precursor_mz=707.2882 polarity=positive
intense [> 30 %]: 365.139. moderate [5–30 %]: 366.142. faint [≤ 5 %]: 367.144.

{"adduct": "[2M+Na]+", "neutral_mass": "342.1492", "formula": "C18H19FN4O2", "instrument": "Bruker timsTOF Pro 2", "collision_energy": "20 eV", "ccs": "248.1"}
